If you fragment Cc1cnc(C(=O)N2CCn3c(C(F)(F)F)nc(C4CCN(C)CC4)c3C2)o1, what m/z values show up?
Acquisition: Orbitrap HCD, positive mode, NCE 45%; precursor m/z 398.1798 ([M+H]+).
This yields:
	42.0338=5 <C2H4N+>
	44.0495=2 <C2H6N+>
	70.0650=100 <C4H8N+>
	96.0807=7 <C6H10N+>
	98.0963=10 <C6H12N+>
	128.0341=2
	153.0658=18 <C7H9N2O2+>
	203.0790=4 <C9H10F3N2+>
	215.0791=13 <C10H10F3N2+>
	246.1216=3 <C11H15F3N3+>
	315.1428=3 <C14H18F3N4O+>
	396.1642=11
	398.1796=18 <C18H23F3N5O2+>
